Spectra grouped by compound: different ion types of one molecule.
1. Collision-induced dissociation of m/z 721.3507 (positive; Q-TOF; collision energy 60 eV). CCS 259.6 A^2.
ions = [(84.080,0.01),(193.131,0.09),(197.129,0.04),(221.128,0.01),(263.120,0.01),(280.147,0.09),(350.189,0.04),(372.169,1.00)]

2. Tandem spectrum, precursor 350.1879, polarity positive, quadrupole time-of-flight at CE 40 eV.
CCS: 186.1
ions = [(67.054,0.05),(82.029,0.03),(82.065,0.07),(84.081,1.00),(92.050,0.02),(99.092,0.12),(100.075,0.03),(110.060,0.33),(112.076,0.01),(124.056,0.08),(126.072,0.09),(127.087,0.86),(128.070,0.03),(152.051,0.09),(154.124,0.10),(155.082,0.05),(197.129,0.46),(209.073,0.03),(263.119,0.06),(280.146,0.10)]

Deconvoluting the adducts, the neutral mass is 349.1807 from 721.3507 as [2M+Na]+; 349.1806 from 350.1879 as [M+H]+.
formula: C18H24FN3O3
fragments: from the [2M+Na]+ precursor, 372.169 C18H24FN3NaO3+, 193.131 C9H18N2NaO+
smiles: Cc1ccc(F)c(NC(=O)C(=O)N2CCCC(NC(=O)C(C)C)C2)c1
